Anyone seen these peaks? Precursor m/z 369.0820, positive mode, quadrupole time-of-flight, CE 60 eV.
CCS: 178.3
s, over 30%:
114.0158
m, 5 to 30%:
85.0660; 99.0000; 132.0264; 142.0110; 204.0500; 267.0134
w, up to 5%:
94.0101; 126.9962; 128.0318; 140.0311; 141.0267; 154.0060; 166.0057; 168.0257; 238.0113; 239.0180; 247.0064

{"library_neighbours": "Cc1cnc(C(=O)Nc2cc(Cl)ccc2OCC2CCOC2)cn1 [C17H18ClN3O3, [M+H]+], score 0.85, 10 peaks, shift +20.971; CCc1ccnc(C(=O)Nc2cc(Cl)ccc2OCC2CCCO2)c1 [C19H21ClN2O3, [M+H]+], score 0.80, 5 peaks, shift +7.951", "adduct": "[M+H]+", "candidate_formulas": "C17H15ClF2N2O3 (+2.2 ppm), C11H17ClN4O8 (+3.3 ppm), C9H12F3N8O3P (+6.8 ppm), C21H15F2O2P (-8.3 ppm), C15H23Cl2O4P (+9.8 ppm); 160 CHNOPSFCl formulas within 10 ppm", "formula": "C17H15ClF2N2O3", "fragments": "267.0134 C12H6ClF2N2O+; 204.0500 C11H6F2N2+; 114.0158 C5H2F2N+", "smiles": "O=C(Nc1cc(Cl)ccc1OCC1CCCO1)c1ncc(F)cc1F"}
